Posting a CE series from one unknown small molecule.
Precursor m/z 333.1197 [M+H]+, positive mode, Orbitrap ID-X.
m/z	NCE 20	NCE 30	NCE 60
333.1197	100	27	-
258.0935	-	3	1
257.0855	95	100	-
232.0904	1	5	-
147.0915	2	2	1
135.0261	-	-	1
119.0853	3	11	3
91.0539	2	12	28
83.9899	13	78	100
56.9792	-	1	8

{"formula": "C16H20N4S2", "smiles": "CCCSCc1nnc2sc(C(CC)c3ccccc3)nn12"}
